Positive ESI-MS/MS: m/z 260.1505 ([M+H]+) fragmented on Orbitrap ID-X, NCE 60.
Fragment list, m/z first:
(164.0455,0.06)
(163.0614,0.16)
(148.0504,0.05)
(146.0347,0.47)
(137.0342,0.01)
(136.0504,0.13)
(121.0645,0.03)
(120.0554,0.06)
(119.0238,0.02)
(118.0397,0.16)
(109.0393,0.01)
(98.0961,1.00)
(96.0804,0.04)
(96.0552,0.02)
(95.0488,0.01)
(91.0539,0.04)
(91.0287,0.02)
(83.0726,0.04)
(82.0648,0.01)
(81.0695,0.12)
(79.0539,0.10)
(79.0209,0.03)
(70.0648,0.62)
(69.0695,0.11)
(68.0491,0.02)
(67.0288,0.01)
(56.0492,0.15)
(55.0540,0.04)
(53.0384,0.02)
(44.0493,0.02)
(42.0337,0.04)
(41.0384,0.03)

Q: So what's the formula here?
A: C13H17N5O
Q: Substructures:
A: amide; secondary amine; piperidine; imidazole; pyrimidine
Q: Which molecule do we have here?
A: rac-N-[(2R,3R)-2-methylpiperidin-3-yl]imidazo[1,2-a]pyrimidine-6-carboxamide
Q: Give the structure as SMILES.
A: O=C(NC1CCCNC1C)c1cnc2nccn2c1
